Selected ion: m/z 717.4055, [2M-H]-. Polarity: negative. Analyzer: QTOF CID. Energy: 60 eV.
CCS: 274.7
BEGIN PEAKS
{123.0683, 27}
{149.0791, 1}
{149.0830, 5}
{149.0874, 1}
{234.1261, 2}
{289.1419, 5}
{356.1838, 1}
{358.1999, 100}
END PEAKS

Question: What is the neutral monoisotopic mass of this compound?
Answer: 359.2070
Question: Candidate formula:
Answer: C17H25N7O2
Question: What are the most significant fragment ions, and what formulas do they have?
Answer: 358.1999 C17H24N7O2-; 289.1419 C13H17N6O2-; 149.0830 C7H9N4-; 123.0683 C5H7N4-
Question: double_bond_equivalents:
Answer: 9
Question: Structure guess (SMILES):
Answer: Cc1n[nH]c(N2CCN(C(=O)c3c4c(nn3C)C(C)OC(C)C4)CC2)n1
